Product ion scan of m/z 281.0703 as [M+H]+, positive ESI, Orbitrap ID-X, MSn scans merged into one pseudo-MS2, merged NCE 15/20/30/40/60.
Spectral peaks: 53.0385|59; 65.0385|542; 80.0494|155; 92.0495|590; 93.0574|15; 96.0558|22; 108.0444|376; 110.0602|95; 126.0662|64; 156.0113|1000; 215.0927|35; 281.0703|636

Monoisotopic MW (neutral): 280.0630. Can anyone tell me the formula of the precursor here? C11H13N4O3S+. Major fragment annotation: 156.0113 C6H6NO2S+, 126.0662 C5H8N3O+, 92.0495 C6H6N+. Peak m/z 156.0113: C6H6NO2S+. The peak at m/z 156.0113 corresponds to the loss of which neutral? C5H7N3O. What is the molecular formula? C11H12N4O3S. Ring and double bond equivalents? 8. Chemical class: Benzenesulfonamides. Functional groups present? methoxy; aniline nitrogen; sulfonamide; benzene ring. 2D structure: COc1nccnc1NS(=O)(=O)c1ccc(N)cc1. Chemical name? Sulfalene.
